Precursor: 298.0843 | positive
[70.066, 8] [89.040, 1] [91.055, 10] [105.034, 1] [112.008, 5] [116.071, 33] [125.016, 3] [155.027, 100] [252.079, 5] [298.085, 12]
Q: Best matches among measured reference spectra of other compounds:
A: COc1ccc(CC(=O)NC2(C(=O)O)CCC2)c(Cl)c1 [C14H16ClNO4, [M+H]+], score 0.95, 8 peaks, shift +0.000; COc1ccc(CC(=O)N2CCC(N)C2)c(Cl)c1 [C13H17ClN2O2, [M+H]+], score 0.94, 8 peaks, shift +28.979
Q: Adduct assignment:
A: [M+H]+
Q: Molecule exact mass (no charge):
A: 297.0768
Q: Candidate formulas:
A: C14H16ClNO4 (+0.8 ppm), C10H14F3N3O2S (+3.8 ppm), C9H16FN3O5S (-8.2 ppm); 46 CHNOPSFCl formulas within 10 ppm
Q: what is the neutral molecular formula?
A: C14H16ClNO4
Q: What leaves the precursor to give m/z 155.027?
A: C6H9NO3
Q: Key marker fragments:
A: 125.016 = chlorobenzyl; 91.055 = benzyl/tropylium; 70.066 = pyrrolinium (proline/pyrrolidine immonium)
Q: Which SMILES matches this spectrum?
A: COc1ccc(CC(=O)N2CCCC2C(=O)O)c(Cl)c1
Q: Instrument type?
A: Bruker timsTOF Pro 2
Q: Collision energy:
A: stepped 20/40/60 eV
Q: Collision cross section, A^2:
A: 164.4
